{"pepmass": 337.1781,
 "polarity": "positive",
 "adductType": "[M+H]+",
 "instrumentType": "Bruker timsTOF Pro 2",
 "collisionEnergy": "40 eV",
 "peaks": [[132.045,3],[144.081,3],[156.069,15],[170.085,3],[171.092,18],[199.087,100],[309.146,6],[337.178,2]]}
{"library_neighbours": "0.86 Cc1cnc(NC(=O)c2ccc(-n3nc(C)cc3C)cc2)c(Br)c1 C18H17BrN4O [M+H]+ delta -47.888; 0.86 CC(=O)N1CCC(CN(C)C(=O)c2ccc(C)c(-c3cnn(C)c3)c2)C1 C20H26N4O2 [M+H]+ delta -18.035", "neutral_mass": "336.1699", "formula": "C18H20N6O", "smiles": "Cc1c(C(=O)NC2(c3nnc[nH]3)CCC2)ccc2cnc(C3CC3)n12", "name": "3-cyclopropyl-5-methyl-N-[1-(4H-1,2,4-triazol-3-yl)cyclobutyl]imidazo[1,5-a]pyridine-6-carboxamide"}
